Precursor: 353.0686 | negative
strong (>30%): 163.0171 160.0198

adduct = [M+Cl]-
neutral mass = 318.0991
candidate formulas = C14H14F4N2O2 (+0.2 ppm), C14H23ClN2S2 (+0.3 ppm), C13H15N6O2P (-0.7 ppm), C12H19N2O6P (+3.5 ppm); 35 CHNOPSFCl formulas within 5 ppm
formula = C14H14F4N2O2
fragments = 163.0171 C7H3F4-
smiles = O=C1CCCC(C(=O)NCc2ccc(F)cc2C(F)(F)F)N1
instrument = Orbitrap ID-X
collision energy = 60% (normalized)
